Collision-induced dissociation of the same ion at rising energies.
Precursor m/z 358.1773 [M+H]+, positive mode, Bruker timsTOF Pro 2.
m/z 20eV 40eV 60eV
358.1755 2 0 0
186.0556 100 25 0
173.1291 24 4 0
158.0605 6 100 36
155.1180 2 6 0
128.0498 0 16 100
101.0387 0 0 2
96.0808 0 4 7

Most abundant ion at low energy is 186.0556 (C11H8NO2+); at high energy it is 128.0498 (C9H6N+).
fragments	186.0556 C11H8NO2+; 173.1291 C8H17N2O2+; 158.0605 C10H8NO+; 128.0498 C9H6N+
formula	C19H23N3O4
smiles	c12ccccc1ccn(CC(=O)N1CCCC(O)(CC(=O)NC)C1)c2=O
